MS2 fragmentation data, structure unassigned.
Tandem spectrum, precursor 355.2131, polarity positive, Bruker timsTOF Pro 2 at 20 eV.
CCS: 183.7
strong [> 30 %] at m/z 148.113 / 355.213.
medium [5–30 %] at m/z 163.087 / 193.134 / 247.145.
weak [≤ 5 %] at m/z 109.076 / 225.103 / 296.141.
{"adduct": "[M+H]+", "neutral_mass": "354.2056", "precursor_ion": "C20H27N4O2+", "fragments": "247.145 C14H19N2O2+, 163.087 C9H11N2O+, 148.113 C10H14N+", "formula": "C20H26N4O2", "rdbe": "10", "groups": "amide, tertiary amine, benzene ring, pyridine", "smiles": "CN(CC)C(C(=O)NCCC(=O)Nc1cccc(C)n1)c1ccccc1"}
